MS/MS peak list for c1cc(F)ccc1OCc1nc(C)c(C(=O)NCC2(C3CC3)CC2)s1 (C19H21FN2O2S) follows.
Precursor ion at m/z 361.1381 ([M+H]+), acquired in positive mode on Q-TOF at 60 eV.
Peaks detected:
207.059 13
193.045 15
156.036 12
140.017 53
139.009 21
138.038 31
113.030 46
112.022 100
111.014 11
97.011 26
91.055 14
85.011 20
